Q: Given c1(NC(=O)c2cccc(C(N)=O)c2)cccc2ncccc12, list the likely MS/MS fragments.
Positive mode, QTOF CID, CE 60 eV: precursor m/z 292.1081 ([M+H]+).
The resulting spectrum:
(117.0577, 100)
(92.0496, 72) = C6H6N+
(103.0180, 69) = C7H3O+
(75.0230, 57) = C6H3+
(144.0681, 33) = C9H8N2+
(120.0447, 21) = C7H6NO+
(65.0387, 13)
(166.0658, 13)
(148.0400, 12) = C8H6NO2+
(146.0598, 11)
(193.0768, 9)
(221.0716, 7)
(90.0462, 7) = C7H6+
(89.0390, 6) = C7H5+
(128.0504, 4) = C9H6N+
(91.0538, 4) = C7H7+
(74.0156, 4) = C6H2+
(171.0535, 4)
(93.0337, 4)
(178.0655, 3)
CCS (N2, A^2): 174.7
